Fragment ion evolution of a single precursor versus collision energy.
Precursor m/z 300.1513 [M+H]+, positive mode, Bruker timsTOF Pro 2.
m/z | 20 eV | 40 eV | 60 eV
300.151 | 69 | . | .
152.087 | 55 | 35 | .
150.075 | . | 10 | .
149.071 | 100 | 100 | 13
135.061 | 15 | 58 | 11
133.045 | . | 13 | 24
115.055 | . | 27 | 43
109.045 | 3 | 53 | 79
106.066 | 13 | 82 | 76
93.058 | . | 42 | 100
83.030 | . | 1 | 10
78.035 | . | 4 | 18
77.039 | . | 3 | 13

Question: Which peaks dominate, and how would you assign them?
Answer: 152.087 C9H11FN+, 149.071 C8H9N2O+, 135.061 C9H8F+, 133.045 C9H6F+, 115.055 C9H7+, 109.045 C7H6F+
Question: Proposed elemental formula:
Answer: C17H18FN3O
Question: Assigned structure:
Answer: O=C(NCCc1cccnc1)NC1CC1c1cccc(F)c1
